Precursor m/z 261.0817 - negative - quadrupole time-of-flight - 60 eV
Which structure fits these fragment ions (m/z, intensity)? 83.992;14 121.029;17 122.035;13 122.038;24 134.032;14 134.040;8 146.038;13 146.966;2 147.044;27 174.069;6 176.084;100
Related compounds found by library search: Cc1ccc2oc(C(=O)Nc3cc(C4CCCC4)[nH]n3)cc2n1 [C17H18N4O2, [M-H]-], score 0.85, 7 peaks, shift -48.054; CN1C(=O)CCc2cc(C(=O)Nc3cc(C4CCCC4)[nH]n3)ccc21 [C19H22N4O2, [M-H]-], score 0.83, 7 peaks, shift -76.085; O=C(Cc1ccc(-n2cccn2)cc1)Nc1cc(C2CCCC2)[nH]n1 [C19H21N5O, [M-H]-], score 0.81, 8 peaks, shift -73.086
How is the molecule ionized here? [M-H]-
Write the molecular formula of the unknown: C12H14N4OS
Any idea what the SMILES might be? O=C(Nc1cc(C2CCCC2)[nH]n1)c1cscn1
